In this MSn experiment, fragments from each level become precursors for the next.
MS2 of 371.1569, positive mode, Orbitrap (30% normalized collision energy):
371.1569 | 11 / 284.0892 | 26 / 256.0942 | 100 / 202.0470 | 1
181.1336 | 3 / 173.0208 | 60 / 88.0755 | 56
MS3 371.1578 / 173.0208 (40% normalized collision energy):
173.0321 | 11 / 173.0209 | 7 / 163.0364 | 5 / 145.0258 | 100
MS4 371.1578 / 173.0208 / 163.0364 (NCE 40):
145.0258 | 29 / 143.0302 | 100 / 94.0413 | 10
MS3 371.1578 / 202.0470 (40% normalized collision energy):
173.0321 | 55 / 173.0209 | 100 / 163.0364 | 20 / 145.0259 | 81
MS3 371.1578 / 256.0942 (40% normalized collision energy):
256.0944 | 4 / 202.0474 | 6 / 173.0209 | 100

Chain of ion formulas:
C18H22F3N2O3+, minus C10H18N2O2 gives C8H4F3O+
C18H22F3N2O3+, minus C9H15NO2 gives C9H7F3NO+
C18H22F3N2O3+, minus C5H9NO2 gives C13H13F3NO+
Question: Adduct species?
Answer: [M+H]+
Question: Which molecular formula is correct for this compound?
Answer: C18H21F3N2O3
Question: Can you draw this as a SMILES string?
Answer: O=C(c1cccc(C(F)(F)F)c1)N1CCC(C(=O)N2CCOCC2)CC1
